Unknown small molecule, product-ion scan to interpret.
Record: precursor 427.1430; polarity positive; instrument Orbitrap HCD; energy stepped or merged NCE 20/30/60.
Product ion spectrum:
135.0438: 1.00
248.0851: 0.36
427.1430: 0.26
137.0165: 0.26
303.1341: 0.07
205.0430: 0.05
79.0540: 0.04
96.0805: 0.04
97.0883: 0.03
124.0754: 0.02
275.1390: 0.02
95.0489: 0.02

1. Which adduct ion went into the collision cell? [M+H]+
2. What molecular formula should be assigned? C21H22N4O4S
3. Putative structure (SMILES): O=C(CN1CCC(c2nc(-c3cccs3)no2)CC1)NCc1ccc2c(c1)OCO2
